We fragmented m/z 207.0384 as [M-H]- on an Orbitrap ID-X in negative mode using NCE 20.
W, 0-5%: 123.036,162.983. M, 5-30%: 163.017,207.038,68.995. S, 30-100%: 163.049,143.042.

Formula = C7H7F3N2O2
Fragments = 163.049 C6H6F3N2-, 143.042 C6H5F2N2-, 68.995 CF3-
Groups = carboxylic acid; pyrazole; trifluoromethyl
Smiles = Cc1cc(C(F)(F)F)nn1CC(=O)O
